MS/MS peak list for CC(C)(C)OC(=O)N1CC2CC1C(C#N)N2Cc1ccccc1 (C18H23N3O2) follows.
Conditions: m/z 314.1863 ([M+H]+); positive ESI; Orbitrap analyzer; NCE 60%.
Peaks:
[91.0538,100%];[68.0491,19%];[141.0655,17%];[158.0961,4%];[57.0696,3%]
